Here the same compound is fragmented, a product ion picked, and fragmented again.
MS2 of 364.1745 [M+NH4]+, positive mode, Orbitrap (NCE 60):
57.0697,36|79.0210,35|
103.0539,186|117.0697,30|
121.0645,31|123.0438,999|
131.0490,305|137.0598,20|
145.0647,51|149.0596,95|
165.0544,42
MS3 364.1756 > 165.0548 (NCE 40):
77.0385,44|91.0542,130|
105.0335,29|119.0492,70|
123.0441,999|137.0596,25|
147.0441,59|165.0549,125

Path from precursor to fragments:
C19H26NO6+ -(C10H17NO3)-> C9H9O3+
formula	C19H22O6
smiles	O=C(CCc1ccc(O)c(O)c1)CCC(O)Cc1ccc(O)c(O)c1
